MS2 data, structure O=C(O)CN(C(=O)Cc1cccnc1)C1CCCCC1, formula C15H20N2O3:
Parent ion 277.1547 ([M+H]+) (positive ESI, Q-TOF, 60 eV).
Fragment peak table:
149.0716	0.04 (C8H9N2O+)
138.0556	0.24 (C7H8NO2+)
120.0449	0.33 (C7H6NO+)
93.0575	1.00 (C6H7N+)
92.0496	0.29 (C6H6N+)
66.0465	0.03 (C5H6+)
65.0388	0.04
